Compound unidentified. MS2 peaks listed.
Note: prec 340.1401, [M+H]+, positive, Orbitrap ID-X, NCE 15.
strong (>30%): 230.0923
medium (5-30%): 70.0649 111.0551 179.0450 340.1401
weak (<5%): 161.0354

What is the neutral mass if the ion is [M+H]+? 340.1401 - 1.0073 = 339.1328 Da.
The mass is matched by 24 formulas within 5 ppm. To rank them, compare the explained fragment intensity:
C12H18ClN9O +1.6 ppm, 100%
C9H19ClFN9O2 -1.8 ppm, 100%
C14H18FN5O4 -4.3 ppm, 100%
C17H17N5O3 -0.9 ppm, 99%
Coverage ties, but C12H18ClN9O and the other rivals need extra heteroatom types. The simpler C17H17N5O3 is right (-0.9 ppm; RDBE 12).
Fragment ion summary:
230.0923 C12H12N3O2+, loss of C5H6N2O
111.0551 C5H7N2O+, loss of C12H11N3O2
70.0649 C4H8N+, loss of C13H10N4O3; pyrrolinium (proline/pyrrolidine immonium)
Likely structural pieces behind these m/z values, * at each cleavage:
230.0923 *C1CCN(C(=O)c2cc(-c3ccco3)[nH]n2)C1
111.0551 *Oc1ccnc(C)n1
70.0649 *C1CCN(*)C1
Correct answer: Cc1nccc(OC2CCN(C(=O)c3cc(-c4ccco4)[nH]n3)C2)n1 with formula C17H17N5O3
